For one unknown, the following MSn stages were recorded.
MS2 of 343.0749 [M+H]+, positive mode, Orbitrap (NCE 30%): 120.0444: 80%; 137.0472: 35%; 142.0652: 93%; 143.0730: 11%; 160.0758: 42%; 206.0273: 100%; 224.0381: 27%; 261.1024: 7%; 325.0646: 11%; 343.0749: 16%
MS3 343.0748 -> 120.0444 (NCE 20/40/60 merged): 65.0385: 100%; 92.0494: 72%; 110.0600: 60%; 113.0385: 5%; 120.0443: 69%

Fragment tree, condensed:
C17H15N2O4S+ -(C10H9NO3S)-> C7H6NO+
Q: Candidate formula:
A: C17H14N2O4S
Q: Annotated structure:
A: O=S(=O)(Nc1cccc(C(=O)O)c1)c1cc(C)cc2cccnc12
